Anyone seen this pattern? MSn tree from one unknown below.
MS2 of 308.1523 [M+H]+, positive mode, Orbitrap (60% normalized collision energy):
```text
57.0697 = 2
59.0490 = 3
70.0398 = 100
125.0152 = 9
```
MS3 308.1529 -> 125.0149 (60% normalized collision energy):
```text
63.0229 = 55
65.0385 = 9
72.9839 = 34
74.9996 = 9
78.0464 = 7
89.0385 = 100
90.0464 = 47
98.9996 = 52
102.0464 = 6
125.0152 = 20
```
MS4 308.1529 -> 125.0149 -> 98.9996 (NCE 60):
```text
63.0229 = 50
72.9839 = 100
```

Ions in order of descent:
C16H23ClN3O+ -(C9H17N3O)-> C7H6Cl+ -(C2H2)-> C5H4Cl+
Q: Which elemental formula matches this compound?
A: C16H22ClN3O
Q: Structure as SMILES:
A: C(n1cncn1)C(O)(CCc1ccc(Cl)cc1)C(C)(C)C
Q: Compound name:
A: Tebuconazole
